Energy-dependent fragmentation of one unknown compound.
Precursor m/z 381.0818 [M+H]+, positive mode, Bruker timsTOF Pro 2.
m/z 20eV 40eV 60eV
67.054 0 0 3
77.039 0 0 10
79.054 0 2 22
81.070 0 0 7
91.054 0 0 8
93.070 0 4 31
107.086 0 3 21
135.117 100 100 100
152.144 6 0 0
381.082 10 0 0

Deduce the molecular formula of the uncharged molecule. C17H21BrN2O3
Structure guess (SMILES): O=C(CNC(=O)c1ccc(Br)o1)NC12CC3CC(CC(C3)C1)C2
